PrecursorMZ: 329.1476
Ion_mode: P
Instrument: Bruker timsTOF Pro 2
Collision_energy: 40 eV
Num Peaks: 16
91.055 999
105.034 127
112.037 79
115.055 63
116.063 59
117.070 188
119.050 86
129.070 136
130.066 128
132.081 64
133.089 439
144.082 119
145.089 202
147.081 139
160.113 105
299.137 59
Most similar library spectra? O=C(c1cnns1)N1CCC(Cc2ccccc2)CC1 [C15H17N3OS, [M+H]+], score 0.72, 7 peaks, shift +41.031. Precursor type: [M+H]+. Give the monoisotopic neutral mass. 328.1399. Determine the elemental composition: C16H19F3N2O2. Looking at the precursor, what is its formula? C16H20F3N2O2+. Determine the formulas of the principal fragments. 147.081 C10H11O+, 145.089 C10H11N+, 133.089 C9H11N+, 129.070 C10H9+, 117.070 C9H9+. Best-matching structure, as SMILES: O=C1C(NC2CCOC2c2ccccc2)CCN1CC(F)(F)F.
